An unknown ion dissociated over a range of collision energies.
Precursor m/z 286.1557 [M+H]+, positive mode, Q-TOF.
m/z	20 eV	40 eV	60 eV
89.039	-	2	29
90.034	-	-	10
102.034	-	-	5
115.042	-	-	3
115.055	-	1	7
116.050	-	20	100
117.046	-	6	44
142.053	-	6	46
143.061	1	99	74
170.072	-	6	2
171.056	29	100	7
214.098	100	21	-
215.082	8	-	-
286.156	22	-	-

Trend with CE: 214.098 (C12H12N3O+) dominant early, 116.050 (C8H6N+) dominant late.
Question: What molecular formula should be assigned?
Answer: C16H19N3O2
Question: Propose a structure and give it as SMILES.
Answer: CC1(C)COCCN1C(=O)c1cccc(-n2cccn2)c1
